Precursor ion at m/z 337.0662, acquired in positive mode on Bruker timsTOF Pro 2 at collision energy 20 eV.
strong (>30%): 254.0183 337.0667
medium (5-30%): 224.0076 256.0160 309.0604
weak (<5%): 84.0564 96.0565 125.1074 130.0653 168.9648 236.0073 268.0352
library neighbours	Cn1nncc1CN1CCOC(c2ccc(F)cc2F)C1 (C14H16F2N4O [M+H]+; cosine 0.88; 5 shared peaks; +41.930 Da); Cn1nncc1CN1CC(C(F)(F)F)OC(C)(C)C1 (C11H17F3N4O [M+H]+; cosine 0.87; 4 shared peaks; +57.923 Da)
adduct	[M+H]+
formula	C14H17BrN4O
fragments	254.0183 C11H13BrNO+; 224.0076 C10H11BrN+
rdbe	8
groups	tertiary amine, benzene ring, morpholine, aryl bromide
smiles	Cn1nncc1CN1CCOC(c2ccccc2Br)C1
